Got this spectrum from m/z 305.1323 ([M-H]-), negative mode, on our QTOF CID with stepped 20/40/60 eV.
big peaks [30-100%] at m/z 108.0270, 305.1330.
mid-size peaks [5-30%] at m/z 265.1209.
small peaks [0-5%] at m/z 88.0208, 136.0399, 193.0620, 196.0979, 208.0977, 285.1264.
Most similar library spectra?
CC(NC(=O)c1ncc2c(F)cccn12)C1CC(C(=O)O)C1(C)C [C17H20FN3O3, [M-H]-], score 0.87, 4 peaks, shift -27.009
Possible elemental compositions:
C15H24ClFO3 (-0.7 ppm), C13H20F2N2O4 (+1.5 ppm), C11H17F3N6O (-6.6 ppm); 33 CHNOPSFCl formulas within 10 ppm
So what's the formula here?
C13H20F2N2O4
What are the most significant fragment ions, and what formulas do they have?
265.1209 C13H17N2O4-, 108.0270 C3H4F2NO-
Enter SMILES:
CNC(=O)C(F)(F)C1(O)CCN(C(=O)OCC2CC2)CC1
